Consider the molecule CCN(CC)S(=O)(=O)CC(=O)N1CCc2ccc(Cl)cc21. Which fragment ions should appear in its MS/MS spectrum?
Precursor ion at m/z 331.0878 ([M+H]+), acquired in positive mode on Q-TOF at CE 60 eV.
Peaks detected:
picco 130.0655: 100
picco 131.0729: 66
picco 166.0425: 42
picco 103.0546: 13
picco 119.0732: 11
picco 117.0575: 9
picco 74.0968: 6
picco 118.0643: 5
picco 77.0388: 5
picco 154.0418: 5
picco 151.0181: 4
picco 139.0309: 4
picco 159.0684: 4
picco 152.0260: 3
picco 125.0155: 3
